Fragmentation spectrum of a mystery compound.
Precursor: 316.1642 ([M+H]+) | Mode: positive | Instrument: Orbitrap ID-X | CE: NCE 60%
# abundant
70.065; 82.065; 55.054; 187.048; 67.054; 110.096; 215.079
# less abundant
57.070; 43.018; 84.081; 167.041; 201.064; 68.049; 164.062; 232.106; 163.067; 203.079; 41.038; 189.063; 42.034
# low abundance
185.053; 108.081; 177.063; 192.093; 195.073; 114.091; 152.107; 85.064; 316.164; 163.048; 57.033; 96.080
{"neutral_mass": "315.1558", "fragments": "187.048 C8H6F3N2+; 82.065 C5H8N+; 70.065 C4H8N+; 67.054 C5H7+; 55.054 C4H7+", "formula": "C15H20F3N3O", "rdbe": "6", "groups": "tertiary amine, aniline nitrogen, pyridine, pyrrolidine, trifluoromethyl", "name": "N-[1-(oxan-4-yl)pyrrolidin-3-yl]-3-(trifluoromethyl)pyridin-2-amine", "smiles": "FC(F)(F)c1cccnc1NC1CCN(C2CCOCC2)C1"}
